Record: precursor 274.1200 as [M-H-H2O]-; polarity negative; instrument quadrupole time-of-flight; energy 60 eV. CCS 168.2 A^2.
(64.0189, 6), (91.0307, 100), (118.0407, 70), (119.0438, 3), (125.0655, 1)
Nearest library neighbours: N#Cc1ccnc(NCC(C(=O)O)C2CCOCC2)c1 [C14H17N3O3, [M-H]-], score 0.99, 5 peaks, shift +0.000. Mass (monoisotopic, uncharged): 293.1376. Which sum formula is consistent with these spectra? C14H19N3O4. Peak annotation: 118.0407 C6H4N3-; 91.0307 C5H3N2-; 64.0189 C4H2N-. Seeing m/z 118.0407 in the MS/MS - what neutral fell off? C8H12O3. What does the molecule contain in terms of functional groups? amide, lactam, alcohol, methoxy, pyridine. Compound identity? 2-(3-hydroxy-2-oxoazepan-1-yl)-N-(6-methoxypyridin-3-yl)acetamide. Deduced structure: COc1ccc(NC(=O)CN2CCCCC(O)C2=O)cn1.
